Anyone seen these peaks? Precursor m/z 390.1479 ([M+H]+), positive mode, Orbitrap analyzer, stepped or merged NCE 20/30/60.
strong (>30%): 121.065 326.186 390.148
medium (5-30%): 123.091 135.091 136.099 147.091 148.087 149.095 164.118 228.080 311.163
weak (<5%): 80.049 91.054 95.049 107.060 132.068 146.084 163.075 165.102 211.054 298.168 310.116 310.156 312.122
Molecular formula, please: C19H23N3O4S
Contained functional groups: amide; methoxy; aniline nitrogen; sulfonamide; benzene ring
Connectivity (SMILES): COc1ccc(CCC(=O)Nc2cc3c(cc2C)N(C)S(=O)(=O)N3C)cc1
